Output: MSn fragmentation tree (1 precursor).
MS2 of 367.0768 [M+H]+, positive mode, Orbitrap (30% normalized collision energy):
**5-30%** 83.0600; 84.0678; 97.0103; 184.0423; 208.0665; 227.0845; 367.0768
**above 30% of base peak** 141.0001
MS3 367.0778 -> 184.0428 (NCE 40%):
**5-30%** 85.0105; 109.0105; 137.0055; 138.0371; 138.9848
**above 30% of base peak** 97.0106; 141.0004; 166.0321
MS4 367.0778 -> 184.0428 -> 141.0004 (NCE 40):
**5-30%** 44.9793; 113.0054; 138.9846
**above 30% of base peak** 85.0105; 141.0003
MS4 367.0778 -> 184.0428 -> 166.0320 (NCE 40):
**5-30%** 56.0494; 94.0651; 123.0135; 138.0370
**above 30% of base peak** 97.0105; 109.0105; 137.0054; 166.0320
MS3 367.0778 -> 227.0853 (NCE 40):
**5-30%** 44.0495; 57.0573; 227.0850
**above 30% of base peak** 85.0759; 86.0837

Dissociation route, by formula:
C16H19N2O4S2+ -(C8H9NO2S)-> C8H10NO2S+ -(C2H5N)-> C6H5O2S+
C16H19N2O4S2+ -(C8H9NO2S)-> C8H10NO2S+ -(H2O)-> C8H8NOS+
C16H19N2O4S2+ -(C6H4O2S)-> C10H15N2O2S+
1. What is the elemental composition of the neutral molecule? C16H18N2O4S2
2. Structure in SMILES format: O=C(O)c1sccc1CN1CCN(S(=O)(=O)c2ccccc2)CC1
